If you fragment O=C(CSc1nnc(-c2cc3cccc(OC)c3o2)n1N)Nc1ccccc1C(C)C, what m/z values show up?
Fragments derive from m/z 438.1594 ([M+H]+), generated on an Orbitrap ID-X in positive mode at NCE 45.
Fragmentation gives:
s (over 30%): m/z 174.0549, 275.0596 [C12H11N4O2S+], 303.0545 [C13H11N4O3S+]
m (5 to 30%): m/z 59.9901 [CH2NS+], 173.0471, 229.0607, 261.0439 [C11H9N4O2S+], 263.0594 [C11H11N4O2S+]
